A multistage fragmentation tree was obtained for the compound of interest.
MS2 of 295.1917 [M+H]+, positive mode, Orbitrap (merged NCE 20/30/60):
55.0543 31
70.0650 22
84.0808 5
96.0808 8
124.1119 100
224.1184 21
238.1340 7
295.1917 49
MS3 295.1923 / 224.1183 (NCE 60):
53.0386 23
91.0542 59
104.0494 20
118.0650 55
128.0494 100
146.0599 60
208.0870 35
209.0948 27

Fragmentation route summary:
C18H23N4+, minus C4H9N gives C14H14N3+
formula: C18H22N4
smiles: c1ccc(-c2cnc(NC3CCN(C4CC4)CC3)cn2)cc1
